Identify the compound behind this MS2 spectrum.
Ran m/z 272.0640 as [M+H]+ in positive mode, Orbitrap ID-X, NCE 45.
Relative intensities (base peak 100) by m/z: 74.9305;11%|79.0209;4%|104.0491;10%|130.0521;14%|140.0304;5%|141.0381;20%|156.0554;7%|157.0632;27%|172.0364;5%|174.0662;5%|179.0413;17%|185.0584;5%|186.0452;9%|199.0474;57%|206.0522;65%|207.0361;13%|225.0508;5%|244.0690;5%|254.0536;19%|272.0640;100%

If [M+H]+ is correct, the neutral compound is 272.0640 - 1.0073 = 271.0567 Da.
With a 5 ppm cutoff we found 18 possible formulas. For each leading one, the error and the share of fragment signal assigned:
C9H5N9O2 +0.4 ppm, 71%
C11H8F3N3O2 -0.5 ppm, 92%
C6H14FN5O2S2 -2.1 ppm, 95%
C9H13N5OS2 +2.1 ppm, 88%
C12H12F2NO2P -2.4 ppm, 71%
Candidate C11H8F3N3O2 preferred (-0.5 ppm, RDBE 8); candidates such as C6H14FN5O2S2 achieve the same coverage only with more heteroatom kinds.
Working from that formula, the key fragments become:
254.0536 C11H7F3N3O+, loss of water (H2O)
244.0690 C10H9F3N3O+, loss of carbon monoxide (CO)
225.0508 C10H6F3N3+, loss of CH3O2
206.0522 C10H6F2N3+, loss of CH3FO2
186.0452 C10H5FN3+, loss of CH4F2O2
157.0632 C9H7N3+, loss of C2H2F3O2
156.0554 C9H6N3+, loss of C2H3F3O2
The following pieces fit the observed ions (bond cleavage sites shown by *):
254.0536 *C(=O)c1cc2nc(C3CC3)cc(C(F)(F)F)n2n1
225.0508 *c1cc2nc(C3CC3)cc(C(F)(F)F)n2n1
157.0632 *c1cc2nc(C3CC3)cc(*)n2n1
156.0554 *c1cc2nc(C3CC3)cc(*)n2n1
Identified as O=C(O)c1cc2nc(C3CC3)cc(C(F)(F)F)n2n1 (molecular formula C11H8F3N3O2).
